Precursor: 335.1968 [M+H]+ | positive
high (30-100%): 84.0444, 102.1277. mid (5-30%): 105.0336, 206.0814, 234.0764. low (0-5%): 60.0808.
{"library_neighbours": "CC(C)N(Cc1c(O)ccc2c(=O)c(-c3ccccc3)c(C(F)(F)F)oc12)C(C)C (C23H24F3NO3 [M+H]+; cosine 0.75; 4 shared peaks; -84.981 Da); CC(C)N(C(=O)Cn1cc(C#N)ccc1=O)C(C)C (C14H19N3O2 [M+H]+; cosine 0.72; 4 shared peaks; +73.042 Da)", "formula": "C18H26N2O4", "diagnostic_ions": "105.0336 = benzoyl", "smiles": "CCCN(CCC)C(=O)C(CCC(=O)O)NC(=O)c1ccccc1", "name": "proglumide", "instrument": "Orbitrap ID-X", "collision_energy": "20% (normalized)"}
